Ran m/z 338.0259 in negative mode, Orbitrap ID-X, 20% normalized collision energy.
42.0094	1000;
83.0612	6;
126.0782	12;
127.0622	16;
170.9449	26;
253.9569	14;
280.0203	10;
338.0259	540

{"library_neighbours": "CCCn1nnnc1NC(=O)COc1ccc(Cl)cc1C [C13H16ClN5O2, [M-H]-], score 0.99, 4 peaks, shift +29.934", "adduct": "[M-H]-", "formula": "C12H14BrN5O2", "precursor_ion": "C12H13BrN5O2-", "smiles": "CCCn1nnnc1NC(=O)COc1ccc(Br)cc1", "name": "2-(4-bromophenoxy)-N-(1-propyl-1H-tetraazol-5-yl)acetamide"}
